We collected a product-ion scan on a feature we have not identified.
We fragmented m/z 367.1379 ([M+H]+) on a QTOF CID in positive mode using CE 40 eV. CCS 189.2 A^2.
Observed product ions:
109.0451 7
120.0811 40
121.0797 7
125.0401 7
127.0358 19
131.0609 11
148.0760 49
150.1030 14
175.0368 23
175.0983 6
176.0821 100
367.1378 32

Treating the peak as [M+H]+ leaves a neutral of 367.1379 - 1.0073 = 366.1306 Da.
Mass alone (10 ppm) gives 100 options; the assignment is C17H17F3N4O2, error +0.7 ppm, RDBE 10.
Taking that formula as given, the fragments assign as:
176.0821 C9H10N3O+, loss of C8H8F3NO
175.0983 C9H11N4+, loss of C8H7F3O2
175.0368 C8H6F3O+, loss of C9H12N4O
150.1030 C8H12N3+, loss of C9H6F3NO2
131.0609 C8H7N2+, loss of C9H11F3N2O2
127.0358 C7H5F2+, loss of C10H13FN4O2
125.0401 C7H6FO+, loss of C10H12F2N4O
109.0451 C7H6F+, loss of C10H12F2N4O2; fluorobenzyl
Product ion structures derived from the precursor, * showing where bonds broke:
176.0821 *C(=O)c1ccc(N2CCCC2)nn1
175.0368 *Cc1c(F)cccc1OC(F)F
150.1030 *c1ccc(N2CCCC2)nn1
125.0401 *Cc1c(F)cccc1O*
Our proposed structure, c1(CNC(=O)c2ccc(N3CCCC3)nn2)c(F)cccc1OC(F)F, matches the formula C17H17F3N4O2.
